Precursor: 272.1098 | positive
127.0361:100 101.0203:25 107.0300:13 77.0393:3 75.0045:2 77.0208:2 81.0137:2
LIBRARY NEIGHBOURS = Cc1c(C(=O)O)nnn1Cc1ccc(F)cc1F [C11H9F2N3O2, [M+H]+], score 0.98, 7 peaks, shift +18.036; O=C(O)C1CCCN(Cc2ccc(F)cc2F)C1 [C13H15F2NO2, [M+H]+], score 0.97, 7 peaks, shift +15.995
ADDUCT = [M+H]+
FORMULA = C13H15F2NO3
SMILES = CCC(=O)N(CCC(=O)O)Cc1ccc(F)c(F)c1
NAME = 3-{N-[(3,4-difluorophenyl)methyl]propanamido}propanoic acid
INSTRUMENT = Bruker timsTOF Pro 2
COLLISION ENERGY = 60 eV
CCS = 156.6
